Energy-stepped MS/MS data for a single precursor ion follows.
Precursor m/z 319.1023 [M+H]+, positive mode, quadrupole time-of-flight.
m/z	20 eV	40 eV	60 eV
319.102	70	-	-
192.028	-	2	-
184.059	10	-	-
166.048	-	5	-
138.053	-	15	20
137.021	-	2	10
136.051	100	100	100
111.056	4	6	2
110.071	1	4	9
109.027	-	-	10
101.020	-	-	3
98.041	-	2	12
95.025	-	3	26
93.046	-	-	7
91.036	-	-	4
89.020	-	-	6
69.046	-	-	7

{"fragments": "184.059 C6H9F3NO2+; 138.053 C5H7F3N+", "formula": "C12H13F3N4O3", "smiles": "Cc1nccc(NC(=O)N2CC(C(=O)O)C(C(F)(F)F)C2)n1"}
